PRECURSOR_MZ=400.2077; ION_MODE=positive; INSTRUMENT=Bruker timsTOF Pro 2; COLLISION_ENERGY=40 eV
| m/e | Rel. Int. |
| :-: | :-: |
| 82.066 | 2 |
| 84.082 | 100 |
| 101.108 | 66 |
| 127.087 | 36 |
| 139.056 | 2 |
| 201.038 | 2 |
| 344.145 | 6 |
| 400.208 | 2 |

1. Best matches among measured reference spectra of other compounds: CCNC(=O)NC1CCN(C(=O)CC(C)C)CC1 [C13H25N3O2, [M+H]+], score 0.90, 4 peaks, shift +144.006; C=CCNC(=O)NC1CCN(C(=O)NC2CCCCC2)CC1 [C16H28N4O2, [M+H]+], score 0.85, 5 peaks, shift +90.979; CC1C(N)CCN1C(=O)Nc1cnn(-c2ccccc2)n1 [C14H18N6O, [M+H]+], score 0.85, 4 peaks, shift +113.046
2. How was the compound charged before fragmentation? [M+H]+
3. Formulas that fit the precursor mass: C19H30FN3O3S (+3.1 ppm), C21H28F3NO3 (-4.3 ppm), C20H23F2N7 (+5.3 ppm); 73 CHNOPSFCl formulas within 10 ppm
4. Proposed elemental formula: C19H30FN3O3S
5. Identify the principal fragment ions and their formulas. 344.145 C15H23FN3O3S+, 127.087 C6H11N2O+, 101.108 C5H13N2+, 84.082 C5H10N+
6. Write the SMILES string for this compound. CC(NC(=O)NC1CCN(C(C)(C)C)CC1)c1ccc(S(C)(=O)=O)c(F)c1
7. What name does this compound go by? 3-(1-tert-butylpiperidin-4-yl)-1-[1-(3-fluoro-4-methanesulfonylphenyl)ethyl]urea
